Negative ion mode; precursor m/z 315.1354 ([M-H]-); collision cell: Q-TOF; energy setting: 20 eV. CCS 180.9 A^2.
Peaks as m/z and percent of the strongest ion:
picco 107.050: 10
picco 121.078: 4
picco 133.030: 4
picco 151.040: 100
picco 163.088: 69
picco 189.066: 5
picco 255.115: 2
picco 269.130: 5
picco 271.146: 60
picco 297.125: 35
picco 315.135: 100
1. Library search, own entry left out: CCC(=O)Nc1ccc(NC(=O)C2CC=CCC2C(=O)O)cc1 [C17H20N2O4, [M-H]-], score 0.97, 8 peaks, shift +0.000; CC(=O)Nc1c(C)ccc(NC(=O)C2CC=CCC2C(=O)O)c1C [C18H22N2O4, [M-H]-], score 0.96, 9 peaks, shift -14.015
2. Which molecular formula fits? C17H20N2O4
3. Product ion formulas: 297.125 C17H17N2O3-, 271.146 C16H19N2O2-, 163.088 C9H11N2O-, 151.040 C8H7O3-, 107.050 C7H7O-
4. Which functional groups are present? carboxylic acid, amide, benzene ring
5. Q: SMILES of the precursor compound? CC(=O)Nc1cc(NC(=O)C2CC=CCC2C(=O)O)ccc1C
